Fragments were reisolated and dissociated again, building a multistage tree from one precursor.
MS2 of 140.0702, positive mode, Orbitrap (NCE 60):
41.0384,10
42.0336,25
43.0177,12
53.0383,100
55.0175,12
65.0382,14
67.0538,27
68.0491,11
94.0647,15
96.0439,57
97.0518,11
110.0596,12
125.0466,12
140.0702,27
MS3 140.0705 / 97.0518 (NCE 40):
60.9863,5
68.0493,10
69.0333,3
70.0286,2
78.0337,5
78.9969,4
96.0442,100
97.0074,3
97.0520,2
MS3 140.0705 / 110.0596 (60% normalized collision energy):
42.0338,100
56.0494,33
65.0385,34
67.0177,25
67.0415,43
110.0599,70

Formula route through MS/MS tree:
C7H10NO2+, minus C2H3O gives C5H7NO+
C7H10NO2+, minus CH2O gives C6H8NO+
Q: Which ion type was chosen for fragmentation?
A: [M+H]+
Q: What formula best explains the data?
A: C7H9NO2
Q: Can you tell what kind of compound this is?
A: Methylpyridines
Q: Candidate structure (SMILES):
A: Cc1c(O)c(=O)ccn1C
Q: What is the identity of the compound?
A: deferiprone
